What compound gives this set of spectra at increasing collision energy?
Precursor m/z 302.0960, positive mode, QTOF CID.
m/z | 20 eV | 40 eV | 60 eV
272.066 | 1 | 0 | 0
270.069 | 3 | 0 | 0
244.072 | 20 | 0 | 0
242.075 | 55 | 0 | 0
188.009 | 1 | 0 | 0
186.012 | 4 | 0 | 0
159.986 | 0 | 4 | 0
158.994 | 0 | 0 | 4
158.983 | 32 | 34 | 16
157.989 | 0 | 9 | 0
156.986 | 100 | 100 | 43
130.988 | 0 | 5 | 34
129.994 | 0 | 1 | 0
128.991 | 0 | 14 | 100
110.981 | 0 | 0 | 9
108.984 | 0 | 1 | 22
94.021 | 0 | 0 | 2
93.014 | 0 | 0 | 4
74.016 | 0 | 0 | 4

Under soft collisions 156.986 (C7H3ClFO+) leads; under hard collisions 128.991 (C6H3ClF+) leads.
Precursor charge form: [M+H]+
Which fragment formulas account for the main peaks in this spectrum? 242.075 C12H14ClFNO+; 156.986 C7H3ClFO+; 128.991 C6H3ClF+; 108.984 C6H2Cl+
From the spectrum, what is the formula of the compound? C14H17ClFNO3
Suggested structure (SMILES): Fc1ccc(C(=O)NC(CC(C)C)C(=O)OC)c(Cl)c1
